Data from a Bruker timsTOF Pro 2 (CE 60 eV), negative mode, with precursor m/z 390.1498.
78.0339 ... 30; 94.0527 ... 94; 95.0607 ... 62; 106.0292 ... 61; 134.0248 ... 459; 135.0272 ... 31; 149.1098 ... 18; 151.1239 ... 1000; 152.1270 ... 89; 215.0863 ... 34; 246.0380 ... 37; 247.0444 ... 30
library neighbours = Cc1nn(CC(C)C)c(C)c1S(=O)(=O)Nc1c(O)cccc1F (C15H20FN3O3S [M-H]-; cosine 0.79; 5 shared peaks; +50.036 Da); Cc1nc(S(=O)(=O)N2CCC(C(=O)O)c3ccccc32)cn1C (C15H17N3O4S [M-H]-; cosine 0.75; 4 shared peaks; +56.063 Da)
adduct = [M-H]-
formula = C19H25N3O4S
groups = carboxylic acid; aniline nitrogen; sulfonamide; benzene ring; pyrazole
smiles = Cc1nn(CC(C)C)c(C)c1S(=O)(=O)N1CCC(C(=O)O)c2ccccc21
